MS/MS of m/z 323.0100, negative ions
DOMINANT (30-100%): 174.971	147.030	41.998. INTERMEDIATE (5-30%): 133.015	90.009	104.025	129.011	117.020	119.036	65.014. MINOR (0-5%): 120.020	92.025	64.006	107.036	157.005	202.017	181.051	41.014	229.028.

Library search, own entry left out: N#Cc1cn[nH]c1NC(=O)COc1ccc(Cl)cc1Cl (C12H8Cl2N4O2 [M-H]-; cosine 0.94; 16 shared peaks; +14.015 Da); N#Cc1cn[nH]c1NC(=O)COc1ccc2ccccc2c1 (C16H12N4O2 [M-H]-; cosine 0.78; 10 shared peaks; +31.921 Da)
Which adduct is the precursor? [M-H]-
Which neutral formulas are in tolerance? C7H11ClF2N2O8 (+0.2 ppm), C10H14FN2O3PS2 (+1.6 ppm), C13H10Cl2N4O2 (-2.5 ppm); 56 CHNOPSFCl formulas within 5 ppm
Write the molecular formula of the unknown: C13H10Cl2N4O2
Does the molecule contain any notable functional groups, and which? amide; nitrile; benzene ring; pyrazole; aryl chloride
Identify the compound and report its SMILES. Cc1cc(Cl)cc(Cl)c1OCC(=O)Nc1[nH]ncc1C#N
Which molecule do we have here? N-(4-cyano-1H-pyrazol-5-yl)-2-(2,4-dichloro-6-methylphenoxy)acetamide
Instrument: Orbitrap ID-X
CE: NCE 60
